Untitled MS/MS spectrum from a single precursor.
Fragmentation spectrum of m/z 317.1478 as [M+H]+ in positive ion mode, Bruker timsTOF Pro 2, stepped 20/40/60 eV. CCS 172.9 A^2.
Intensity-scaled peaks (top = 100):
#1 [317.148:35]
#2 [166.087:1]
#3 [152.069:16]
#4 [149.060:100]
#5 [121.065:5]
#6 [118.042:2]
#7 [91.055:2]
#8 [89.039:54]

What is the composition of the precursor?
C15H20F3N2O2+
Fragment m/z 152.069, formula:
C6H9F3N+
Peaks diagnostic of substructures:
91.055 = benzyl/tropylium
Write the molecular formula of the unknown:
C15H19F3N2O2
How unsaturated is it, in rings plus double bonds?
6
Functional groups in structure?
amide; methoxy; primary amine; benzene ring; piperidine; trifluoromethyl
Predicted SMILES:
C1C(N)CCC(C(F)(F)F)N1C(=O)c1ccc(COC)cc1
